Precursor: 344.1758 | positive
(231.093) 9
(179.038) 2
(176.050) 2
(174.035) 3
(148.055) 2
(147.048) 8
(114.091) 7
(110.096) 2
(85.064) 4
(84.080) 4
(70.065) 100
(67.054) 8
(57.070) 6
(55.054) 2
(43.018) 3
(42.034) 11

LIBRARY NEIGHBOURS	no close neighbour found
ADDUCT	[M+H]+
NEUTRAL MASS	343.1696
FORMULA	C19H22FN3O2
FRAGMENTS	231.093 C13H12FN2O+, 147.048 C9H6FN+, 70.065 C4H8N+, 67.054 C5H7+, 42.034 C2H4N+
SMILES	O=C(NCC1CCN1C1CCOCC1)c1cc(F)c2ncccc2c1
INSTRUMENT	Orbitrap ID-X
COLLISION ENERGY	60% (normalized)
